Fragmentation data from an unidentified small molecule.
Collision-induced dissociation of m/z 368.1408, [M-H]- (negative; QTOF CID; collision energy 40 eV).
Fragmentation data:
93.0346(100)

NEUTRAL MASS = 369.1477
PRECURSOR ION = C23H18N3O2-
FORMULA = C23H19N3O2
RDBE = 16
GROUPS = amide; benzene ring; pyridine
SMILES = O=C(NCCOc1ccccc1)c1cc(-c2ccncc2)nc2ccccc12
